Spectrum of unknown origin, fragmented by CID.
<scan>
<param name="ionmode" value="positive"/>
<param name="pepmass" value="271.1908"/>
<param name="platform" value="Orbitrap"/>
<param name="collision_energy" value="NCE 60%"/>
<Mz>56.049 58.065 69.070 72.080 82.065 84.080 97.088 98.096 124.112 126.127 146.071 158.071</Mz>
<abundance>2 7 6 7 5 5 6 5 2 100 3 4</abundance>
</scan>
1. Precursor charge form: [M+H]+
2. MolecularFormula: C16H22N4
3. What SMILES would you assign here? CCN1CCC(CNc2ncnc3ccccc23)CC1
